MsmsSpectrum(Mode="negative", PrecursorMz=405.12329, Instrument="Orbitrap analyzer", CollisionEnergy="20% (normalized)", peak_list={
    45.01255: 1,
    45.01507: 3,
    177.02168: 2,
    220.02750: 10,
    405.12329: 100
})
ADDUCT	[M-H]-
FORMULA	C21H19ClN6O
PRECURSOR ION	C21H18ClN6O-
SMILES	O=C(c1cc(-c2ccc(Cl)cc2)n[nH]1)N1CCCC(c2nnc3ccccn23)C1
